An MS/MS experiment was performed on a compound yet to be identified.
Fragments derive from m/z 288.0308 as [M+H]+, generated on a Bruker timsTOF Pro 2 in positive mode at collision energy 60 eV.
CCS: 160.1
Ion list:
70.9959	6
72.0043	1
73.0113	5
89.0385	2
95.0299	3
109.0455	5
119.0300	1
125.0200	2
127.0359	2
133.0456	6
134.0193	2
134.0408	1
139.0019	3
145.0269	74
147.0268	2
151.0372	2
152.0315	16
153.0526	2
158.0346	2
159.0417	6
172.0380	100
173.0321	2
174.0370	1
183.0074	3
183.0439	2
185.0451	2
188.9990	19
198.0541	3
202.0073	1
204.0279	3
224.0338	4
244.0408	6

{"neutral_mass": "287.0228", "precursor_ion": "C12H9F3NO2S+", "fragments": "244.0408 C11H9F3NS+, 224.0338 C11H8F2NS+, 145.0269 C7H4F3+", "formula": "C12H8F3NO2S", "groups": "carboxylic acid; benzene ring; thiazole; trifluoromethyl", "smiles": "Cc1nc(-c2ccc(C(F)(F)F)cc2)sc1C(=O)O"}
